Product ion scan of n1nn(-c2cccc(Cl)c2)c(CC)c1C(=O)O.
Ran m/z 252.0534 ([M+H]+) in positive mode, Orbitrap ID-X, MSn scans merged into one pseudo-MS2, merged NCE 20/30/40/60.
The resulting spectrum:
{"ms2": {"252.0534": [173, "C11H11ClN3O2+"], "178.0418": 118, "166.0418": 1000, "143.0729": 213, "139.0056": 275, "138.0104": 127, "129.0100": 334, "75.0228": [327, "C6H3+"]}}
